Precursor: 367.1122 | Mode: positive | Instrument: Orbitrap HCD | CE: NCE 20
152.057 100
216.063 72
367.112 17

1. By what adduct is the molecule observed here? [M+H]+
2. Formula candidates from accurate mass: C20H16ClFN4 (+0.5 ppm), C15H13F3N6O2 (-0.8 ppm), C25H15FO2 (-1.9 ppm); 67 CHNOPSFCl formulas within 5 ppm
3. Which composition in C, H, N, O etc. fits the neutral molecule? C15H13F3N6O2
4. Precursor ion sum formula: C15H14F3N6O2+
5. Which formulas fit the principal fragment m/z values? 216.063 C10H9F3NO+, 152.057 C5H6N5O+
6. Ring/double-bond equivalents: 11
7. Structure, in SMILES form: Nc1nc(OCc2ccc(CNC(=O)C(F)(F)F)cc2)c2[nH]cnc2n1
